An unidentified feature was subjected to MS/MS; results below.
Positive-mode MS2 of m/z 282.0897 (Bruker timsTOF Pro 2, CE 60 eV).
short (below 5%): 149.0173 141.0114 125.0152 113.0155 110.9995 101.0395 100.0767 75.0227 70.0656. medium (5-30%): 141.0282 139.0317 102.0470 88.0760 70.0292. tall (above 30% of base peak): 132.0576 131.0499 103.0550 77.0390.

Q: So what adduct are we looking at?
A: [M+H]+
Q: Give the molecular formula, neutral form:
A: C14H16ClNO3
Q: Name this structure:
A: 4-(6-chloro-3,4-dihydro-2H-1-benzopyran-3-carbonyl)morpholine
Q: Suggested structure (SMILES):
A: O=C(C1COc2ccc(Cl)cc2C1)N1CCOCC1
